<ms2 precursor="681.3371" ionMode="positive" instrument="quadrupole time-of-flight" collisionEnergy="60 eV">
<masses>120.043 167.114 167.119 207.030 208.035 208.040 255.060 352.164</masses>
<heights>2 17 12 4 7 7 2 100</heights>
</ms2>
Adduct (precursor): [2M+Na]+. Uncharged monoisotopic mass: 329.1739. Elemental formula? C18H23N3O3. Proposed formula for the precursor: C36H46N6NaO6+. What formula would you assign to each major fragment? 352.164 C18H23N3NaO3+; 208.040 C13H6NO2+; 167.119 C9H15N2O+. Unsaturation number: 9. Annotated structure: CN(CCN1CCOCC1)C(=O)Cc1coc(-c2ccccc2)n1.
